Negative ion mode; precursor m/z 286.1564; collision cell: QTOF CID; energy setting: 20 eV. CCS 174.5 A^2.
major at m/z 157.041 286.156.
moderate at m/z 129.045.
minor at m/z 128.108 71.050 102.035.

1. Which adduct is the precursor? [M-H]-
2. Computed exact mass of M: 287.1634
3. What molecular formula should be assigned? C16H21N3O2
4. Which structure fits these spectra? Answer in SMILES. CCC1(C)CN(C(=O)NCc2ccc(C#N)cc2)CCO1
